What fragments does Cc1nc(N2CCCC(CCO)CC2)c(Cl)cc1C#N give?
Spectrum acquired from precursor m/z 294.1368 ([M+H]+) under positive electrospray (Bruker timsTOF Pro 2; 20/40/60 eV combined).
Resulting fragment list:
strong (>30%): 180.0330 [C8H7ClN3+] 294.1370 [C15H21ClN3O+]
medium (5-30%): 67.0548 [C5H7+] 79.0548 [C6H7+] 81.0705 [C6H9+] 109.1016 [C8H13+] 115.0297 [C7H3N2+] 117.0451 [C7H5N2+] 123.9954 [C6H3ClN+] 151.0063 [C7H4ClN2+] 168.0326 [C7H7ClN3+] 194.0478 [C9H9ClN3+] 276.1255 [C15H19ClN3+]
weak (<5%): 106.0532 [C6H6N2+] 144.0557 [C8H6N3+] 153.0216 [C7H6ClN2+]
CCS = 166.8
